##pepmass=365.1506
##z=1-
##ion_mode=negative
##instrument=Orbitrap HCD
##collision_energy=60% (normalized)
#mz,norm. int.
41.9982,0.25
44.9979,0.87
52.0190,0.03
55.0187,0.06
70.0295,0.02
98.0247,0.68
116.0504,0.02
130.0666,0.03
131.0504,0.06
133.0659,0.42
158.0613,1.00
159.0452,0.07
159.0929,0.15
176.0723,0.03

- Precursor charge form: [M+HCOO]-
- What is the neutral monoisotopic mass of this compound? 320.1525
- Formulas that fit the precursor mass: C20H20N2O2 (-0.3 ppm), C13H25F4O2P (-1.4 ppm), C12H24N4O4S (+1.8 ppm), C15H21ClN6 (+2.4 ppm); 18 CHNOPSFCl formulas within 5 ppm
- So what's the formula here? C20H20N2O2
- MS2 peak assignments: 158.0613 C10H8NO-; 133.0659 C9H9O-; 98.0247 C4H4NO2-
- Exam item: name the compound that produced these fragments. N-[2-(1H-indol-3-yl)ethyl]-4-oxo-4-phenylbutanamide
- Canonical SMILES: O=C(CCC(=O)c1ccccc1)NCCc1c[nH]c2ccccc12
